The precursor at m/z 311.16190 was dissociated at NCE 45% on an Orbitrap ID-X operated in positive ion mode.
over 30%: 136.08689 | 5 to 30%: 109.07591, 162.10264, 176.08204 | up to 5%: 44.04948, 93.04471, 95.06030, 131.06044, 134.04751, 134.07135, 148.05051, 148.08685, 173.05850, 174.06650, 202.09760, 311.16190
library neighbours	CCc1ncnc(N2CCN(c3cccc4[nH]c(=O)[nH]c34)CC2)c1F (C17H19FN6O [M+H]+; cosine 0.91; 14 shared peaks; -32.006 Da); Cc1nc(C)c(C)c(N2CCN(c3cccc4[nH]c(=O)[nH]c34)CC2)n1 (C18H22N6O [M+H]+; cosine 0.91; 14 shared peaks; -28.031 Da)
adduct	[M+H]+
formula	C16H18N6O
fragments	176.08204 C9H10N3O+; 162.10264 C9H12N3+; 136.08689 C7H10N3+
groups	aniline nitrogen, benzene ring, piperazine, imidazole, pyrimidine
smiles	Cc1cncnc1N1CCN(c2cccc3[nH]c(=O)[nH]c23)CC1
